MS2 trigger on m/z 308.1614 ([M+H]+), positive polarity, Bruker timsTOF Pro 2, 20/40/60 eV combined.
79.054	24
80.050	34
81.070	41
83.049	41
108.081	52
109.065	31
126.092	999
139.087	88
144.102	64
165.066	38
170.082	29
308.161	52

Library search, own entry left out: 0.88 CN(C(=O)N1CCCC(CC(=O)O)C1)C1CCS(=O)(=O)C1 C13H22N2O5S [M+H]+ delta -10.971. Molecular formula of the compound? C15H21N3O4. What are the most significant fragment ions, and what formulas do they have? 144.102 C7H14NO2+, 139.087 C7H11N2O+, 126.092 C7H12NO+. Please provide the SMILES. O=C(O)CC1CCCN(C(=O)NCc2cc(C3CC3)no2)C1.
